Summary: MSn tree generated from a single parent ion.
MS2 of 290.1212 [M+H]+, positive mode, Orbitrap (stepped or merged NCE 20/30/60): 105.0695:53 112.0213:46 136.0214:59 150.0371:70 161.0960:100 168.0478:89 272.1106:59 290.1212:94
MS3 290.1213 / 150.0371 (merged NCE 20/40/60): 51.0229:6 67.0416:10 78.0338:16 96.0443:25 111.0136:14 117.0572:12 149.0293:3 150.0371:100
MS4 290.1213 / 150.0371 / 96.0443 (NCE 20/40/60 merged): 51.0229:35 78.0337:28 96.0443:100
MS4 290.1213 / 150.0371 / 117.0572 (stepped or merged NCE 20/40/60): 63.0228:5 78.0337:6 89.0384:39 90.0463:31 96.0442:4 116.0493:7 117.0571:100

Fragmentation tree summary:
C16H20NO2S+, minus C8H12O2 gives C8H8NS+, minus HS gives C8H7N+
Proposed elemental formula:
C16H19NO2S
Propose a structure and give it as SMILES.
O(CC(O)CSc1ccccn1)c1c(C)cccc1C
